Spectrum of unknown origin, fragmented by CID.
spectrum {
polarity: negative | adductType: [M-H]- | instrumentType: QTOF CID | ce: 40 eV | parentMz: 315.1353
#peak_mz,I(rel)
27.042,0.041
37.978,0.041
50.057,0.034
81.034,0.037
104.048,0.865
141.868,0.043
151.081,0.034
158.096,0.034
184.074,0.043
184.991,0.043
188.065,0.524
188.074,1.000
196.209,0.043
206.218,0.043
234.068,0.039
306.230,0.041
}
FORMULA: C17H20N2O4
SMILES: O=C(O)c1cccc(CNC(=O)C2CC(=O)N(CC3CC3)C2)c1
